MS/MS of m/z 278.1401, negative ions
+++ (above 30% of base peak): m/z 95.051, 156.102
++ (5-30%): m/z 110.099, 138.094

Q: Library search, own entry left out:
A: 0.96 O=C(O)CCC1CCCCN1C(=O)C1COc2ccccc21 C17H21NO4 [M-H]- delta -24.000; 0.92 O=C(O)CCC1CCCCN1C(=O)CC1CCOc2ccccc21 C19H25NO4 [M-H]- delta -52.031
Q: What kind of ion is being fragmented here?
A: [M-H]-
Q: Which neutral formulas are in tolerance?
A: C15H21NO4 (+1.1 ppm), C12H22FNO5 (-3.0 ppm), C8H18F5N5 (-3.1 ppm), C13H26FNS2 (-6.1 ppm), C8H18FN7O3 (+6.7 ppm); 13 CHNOPSFCl formulas within 10 ppm
Q: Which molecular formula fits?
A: C15H21NO4
Q: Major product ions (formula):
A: 156.102 C8H14NO2-, 138.094 C8H12NO-, 110.099 C7H12N-, 95.051 C6H7O-
Q: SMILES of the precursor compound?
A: C1CCCN(C(=O)CCc2ccco2)C1CCC(=O)O
Q: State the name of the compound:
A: 3-{1-[3-(furan-2-yl)propanoyl]piperidin-2-yl}propanoic acid
Q: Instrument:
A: Bruker timsTOF Pro 2
Q: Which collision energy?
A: 40 eV
Q: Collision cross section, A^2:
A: 170.4
